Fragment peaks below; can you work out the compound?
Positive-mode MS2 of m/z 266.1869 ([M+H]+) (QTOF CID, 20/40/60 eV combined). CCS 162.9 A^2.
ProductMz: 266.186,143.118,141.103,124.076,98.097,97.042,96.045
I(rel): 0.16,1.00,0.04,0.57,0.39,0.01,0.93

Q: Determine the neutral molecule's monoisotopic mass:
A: 265.1790
Q: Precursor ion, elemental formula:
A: C14H24N3O2+
Q: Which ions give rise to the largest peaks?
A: 143.118 C7H15N2O+, 141.103 C7H13N2O+, 124.076 C7H10NO+, 98.097 C6H12N+, 96.045 C5H6NO+
Q: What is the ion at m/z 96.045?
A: C5H6NO+
Q: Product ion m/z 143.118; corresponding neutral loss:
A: C7H9NO
Q: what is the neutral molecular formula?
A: C14H23N3O2
Q: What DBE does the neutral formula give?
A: 5
Q: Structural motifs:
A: amide; tertiary amine; piperidine
Q: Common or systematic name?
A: 1-[(3-ethyl-5-methyl-1,2-oxazol-4-yl)methyl]-2-methylpiperidine-2-carboxamide
Q: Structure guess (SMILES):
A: CCc1noc(C)c1CN1CCCCC1(C)C(N)=O
